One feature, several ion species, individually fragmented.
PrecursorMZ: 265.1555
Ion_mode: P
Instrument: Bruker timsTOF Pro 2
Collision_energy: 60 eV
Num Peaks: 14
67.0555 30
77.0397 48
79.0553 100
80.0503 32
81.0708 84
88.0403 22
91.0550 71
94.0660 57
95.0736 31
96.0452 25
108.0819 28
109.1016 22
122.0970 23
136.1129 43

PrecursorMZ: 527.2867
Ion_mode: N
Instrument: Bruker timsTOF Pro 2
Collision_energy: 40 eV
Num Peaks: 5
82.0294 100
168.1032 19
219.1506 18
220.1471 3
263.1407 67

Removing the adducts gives 264.1482 from 265.1555 as [M+H]+; 264.1470 from 527.2867 as [2M-H]-.
{"formula": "C14H20N2O3", "fragments": "from the [M+H]+ precursor, 94.0660 C6H8N+; 91.0550 C7H7+; 81.0708 C6H9+; 79.0553 C6H7+; 77.0397 C6H5+", "smiles": "c1c(CN2C(C(=O)O)CC3CCCCC32)noc1C"}
